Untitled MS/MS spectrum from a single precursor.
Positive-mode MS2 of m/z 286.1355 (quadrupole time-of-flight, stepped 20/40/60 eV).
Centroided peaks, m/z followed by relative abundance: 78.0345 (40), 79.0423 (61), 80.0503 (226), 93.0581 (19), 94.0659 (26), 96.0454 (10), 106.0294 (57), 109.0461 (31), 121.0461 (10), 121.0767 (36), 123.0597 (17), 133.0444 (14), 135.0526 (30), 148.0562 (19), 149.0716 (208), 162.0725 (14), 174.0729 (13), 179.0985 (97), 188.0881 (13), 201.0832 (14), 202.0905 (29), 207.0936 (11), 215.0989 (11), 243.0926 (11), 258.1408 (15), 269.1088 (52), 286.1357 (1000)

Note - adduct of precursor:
[M+H]+
Propose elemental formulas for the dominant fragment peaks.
269.1088 C16H14FN2O+, 179.0985 C10H12FN2+, 149.0716 C8H9N2O+, 109.0461 C7H6F+, 106.0294 C6H4NO+
Fragment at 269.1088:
C16H14FN2O+
Any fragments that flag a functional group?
109.0461 = fluorobenzyl
What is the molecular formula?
C16H16FN3O
Note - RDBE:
10
Give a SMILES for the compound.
O=C(c1ccncc1)N1CCNCC1c1cccc(F)c1
